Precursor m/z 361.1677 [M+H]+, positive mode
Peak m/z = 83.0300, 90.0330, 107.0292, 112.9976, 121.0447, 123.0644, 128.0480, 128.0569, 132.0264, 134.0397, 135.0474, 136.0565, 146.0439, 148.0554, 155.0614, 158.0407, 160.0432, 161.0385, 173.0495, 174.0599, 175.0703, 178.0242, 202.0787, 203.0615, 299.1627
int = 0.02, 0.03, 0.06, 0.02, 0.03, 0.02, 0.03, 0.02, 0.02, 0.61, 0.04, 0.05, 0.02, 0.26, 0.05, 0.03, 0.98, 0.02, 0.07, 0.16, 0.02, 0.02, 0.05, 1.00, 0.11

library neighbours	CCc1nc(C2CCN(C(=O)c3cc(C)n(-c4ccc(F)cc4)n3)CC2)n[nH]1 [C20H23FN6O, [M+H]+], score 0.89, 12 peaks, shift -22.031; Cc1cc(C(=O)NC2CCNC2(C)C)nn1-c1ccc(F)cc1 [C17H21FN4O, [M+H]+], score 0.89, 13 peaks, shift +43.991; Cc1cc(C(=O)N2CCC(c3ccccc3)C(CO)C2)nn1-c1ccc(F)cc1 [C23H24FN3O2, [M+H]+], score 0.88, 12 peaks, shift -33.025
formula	C18H21FN4O3
fragments	203.0615 C11H8FN2O+, 202.0787 C11H9FN3+, 174.0599 C10H7FN2+, 173.0495 C10H6FN2+, 160.0432 C9H5FN2+, 158.0407 C10H5FN+
smiles	Cc1cc(C(=O)N2CC(OC(=O)NC(C)C)C2)nn1-c1ccc(F)cc1
instrument	Bruker timsTOF Pro 2
collision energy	60 eV
ccs	287.6
